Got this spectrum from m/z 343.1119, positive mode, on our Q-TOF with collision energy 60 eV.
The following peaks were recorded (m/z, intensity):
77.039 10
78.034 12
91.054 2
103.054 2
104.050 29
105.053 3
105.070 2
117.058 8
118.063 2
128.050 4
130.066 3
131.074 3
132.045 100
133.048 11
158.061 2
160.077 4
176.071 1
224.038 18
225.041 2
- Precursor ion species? [M+H]+
- Formula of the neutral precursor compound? C18H18N2O3S
- Name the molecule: 2-[4-(2,3-dihydro-1H-indole-1-carbonyl)phenyl]-1lambda6,2-thiazolidine-1,1-dione
- Molecular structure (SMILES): O=C(c1ccc(N2CCCS2(=O)=O)cc1)N1CCc2ccccc21
